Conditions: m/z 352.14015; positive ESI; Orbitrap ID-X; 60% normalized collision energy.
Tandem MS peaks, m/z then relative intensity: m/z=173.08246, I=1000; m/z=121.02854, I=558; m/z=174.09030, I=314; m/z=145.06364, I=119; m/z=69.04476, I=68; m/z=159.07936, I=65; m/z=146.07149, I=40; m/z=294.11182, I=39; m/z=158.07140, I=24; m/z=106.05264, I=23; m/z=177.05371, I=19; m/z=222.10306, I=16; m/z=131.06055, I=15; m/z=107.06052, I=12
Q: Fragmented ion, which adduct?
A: [M+H]+
Q: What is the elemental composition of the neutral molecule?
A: C18H17N5O3
Q: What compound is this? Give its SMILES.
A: NC(=O)COc1ccc(C(=O)NCc2ccnc(-n3ccnc3)c2)cc1
